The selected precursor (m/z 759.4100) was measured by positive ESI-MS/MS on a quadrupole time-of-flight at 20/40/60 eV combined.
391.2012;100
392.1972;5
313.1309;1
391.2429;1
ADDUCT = [2M+Na]+
FORMULA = C22H28N2O3
SMILES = CCOc1ccc(OCC(=O)NC2CCCN(Cc3ccccc3)C2)cc1
